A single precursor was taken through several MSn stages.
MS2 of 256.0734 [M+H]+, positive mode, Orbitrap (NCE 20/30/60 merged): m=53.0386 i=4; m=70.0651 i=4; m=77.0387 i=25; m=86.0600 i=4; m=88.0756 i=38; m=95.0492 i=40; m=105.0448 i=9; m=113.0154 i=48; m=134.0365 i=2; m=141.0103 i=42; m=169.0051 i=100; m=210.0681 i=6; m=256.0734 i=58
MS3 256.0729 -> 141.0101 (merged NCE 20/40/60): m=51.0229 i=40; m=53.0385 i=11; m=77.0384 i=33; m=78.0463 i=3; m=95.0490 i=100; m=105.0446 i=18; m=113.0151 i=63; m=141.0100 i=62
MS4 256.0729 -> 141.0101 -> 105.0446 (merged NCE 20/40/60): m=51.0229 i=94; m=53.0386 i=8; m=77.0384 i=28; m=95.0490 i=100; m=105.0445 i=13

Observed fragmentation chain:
C12H15ClNO3+ -(C5H9NO2)-> C7H6ClO+
Which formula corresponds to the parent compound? C12H14ClNO3
Structure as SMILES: O=C(O)C(c1ccc(Cl)cc1)N1CCOCC1
What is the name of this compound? (4-Chloro-phenyl)-morpholin-4-yl-acetic acid
